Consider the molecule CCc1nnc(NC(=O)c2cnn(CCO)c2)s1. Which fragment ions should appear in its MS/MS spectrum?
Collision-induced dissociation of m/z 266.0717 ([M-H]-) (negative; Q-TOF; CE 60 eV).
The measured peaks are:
strong (>30%): 179.0579 147.0301 121.0266 111.0561 [C5H7N2O-] 93.0444 [C5H5N2-] 92.0276 92.0242 [C4H2N3-] 81.0455 [C4H5N2-] 79.0306 [C4H3N2-] 67.0307 [C3H3N2-] 66.0018 65.9982
